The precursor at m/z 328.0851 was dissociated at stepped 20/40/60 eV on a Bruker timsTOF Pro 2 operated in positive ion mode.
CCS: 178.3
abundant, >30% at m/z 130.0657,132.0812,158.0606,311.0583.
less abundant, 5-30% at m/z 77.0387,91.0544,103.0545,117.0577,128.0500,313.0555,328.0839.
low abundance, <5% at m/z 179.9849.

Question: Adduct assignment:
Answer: [M+H]+
Question: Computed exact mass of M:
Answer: 327.0775
Question: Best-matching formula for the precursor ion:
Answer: C17H15ClN3O2+
Question: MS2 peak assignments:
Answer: 311.0583 C17H12ClN2O2+; 158.0606 C10H8NO+; 132.0812 C9H10N+; 130.0657 C9H8N+; 117.0577 C8H7N+
Question: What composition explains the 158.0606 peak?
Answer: C10H8NO+
Question: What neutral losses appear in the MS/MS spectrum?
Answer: H3N (ammonia) to 311.0583
Question: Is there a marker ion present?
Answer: 77.0387 = phenyl
Question: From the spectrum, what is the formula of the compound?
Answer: C17H14ClN3O2
Question: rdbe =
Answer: 12
Question: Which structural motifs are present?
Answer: amide, benzene ring, indole, aryl chloride
Question: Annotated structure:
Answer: Cn1ccc2c(C(=O)Nc3ccc(Cl)c(C(N)=O)c3)cccc21
